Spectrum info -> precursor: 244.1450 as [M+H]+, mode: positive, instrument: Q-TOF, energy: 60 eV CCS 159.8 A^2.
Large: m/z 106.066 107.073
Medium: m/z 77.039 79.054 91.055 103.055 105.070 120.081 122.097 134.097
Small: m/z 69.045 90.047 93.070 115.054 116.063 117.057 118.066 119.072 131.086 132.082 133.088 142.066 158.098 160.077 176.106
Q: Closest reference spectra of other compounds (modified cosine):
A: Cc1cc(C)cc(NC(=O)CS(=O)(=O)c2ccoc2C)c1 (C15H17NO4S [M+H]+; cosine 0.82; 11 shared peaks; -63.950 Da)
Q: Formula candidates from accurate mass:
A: C14H17N3O (+2.3 ppm), C13H22ClNO (-5.2 ppm), C9H17F4N3 (+7.7 ppm), C7H14FN9 (+8.7 ppm); 8 CHNOPSFCl formulas within 10 ppm
Q: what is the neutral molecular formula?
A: C14H17N3O
Q: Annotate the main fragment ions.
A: 122.097 C8H12N+, 107.073 C7H9N+, 106.066 C7H8N+, 105.070 C8H9+, 77.039 C6H5+
Q: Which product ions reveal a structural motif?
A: 77.039 = phenyl
Q: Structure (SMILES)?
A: Cc1ccc(NC(=O)CCn2cccn2)cc1C
